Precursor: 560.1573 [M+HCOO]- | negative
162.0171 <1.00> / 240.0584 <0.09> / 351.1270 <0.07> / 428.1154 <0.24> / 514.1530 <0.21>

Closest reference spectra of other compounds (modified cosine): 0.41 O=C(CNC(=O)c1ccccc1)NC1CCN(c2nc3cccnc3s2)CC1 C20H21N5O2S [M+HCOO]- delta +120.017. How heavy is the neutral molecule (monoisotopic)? 515.1587. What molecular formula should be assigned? C27H25ClF3N3O2. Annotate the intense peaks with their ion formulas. 514.1530 C27H24ClF3N3O2-; 351.1270 C21H20ClN2O-; 240.0584 C15H11ClN-; 162.0171 C6H3F3NO-. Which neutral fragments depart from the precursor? CH2O2 (formic acid from the adduct) to 514.1530. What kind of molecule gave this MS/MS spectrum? Phenylpropanoids and polyketides / Stilbenes. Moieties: amide, nitrile, benzene ring, pyridine, trifluoromethyl, aryl chloride. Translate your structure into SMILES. CC(NC(=O)C(C)(C)Oc1ccc(C(F)(F)F)cn1)C(Cc1ccc(Cl)cc1)c1cccc(C#N)c1. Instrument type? Orbitrap ID-X. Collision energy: NCE 20%.
